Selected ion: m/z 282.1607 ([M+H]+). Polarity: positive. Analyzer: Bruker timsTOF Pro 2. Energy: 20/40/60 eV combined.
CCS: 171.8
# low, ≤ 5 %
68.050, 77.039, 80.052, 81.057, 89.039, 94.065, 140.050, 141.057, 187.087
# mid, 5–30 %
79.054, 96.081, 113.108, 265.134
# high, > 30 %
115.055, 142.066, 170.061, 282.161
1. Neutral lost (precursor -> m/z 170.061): C6H12N2
2. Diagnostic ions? 77.039 = phenyl
3. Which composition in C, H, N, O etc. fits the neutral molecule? C17H19N3O
4. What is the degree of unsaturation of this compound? 10
5. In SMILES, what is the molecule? NC12CCC1CN(C(=O)Cc1cncc3ccccc13)C2
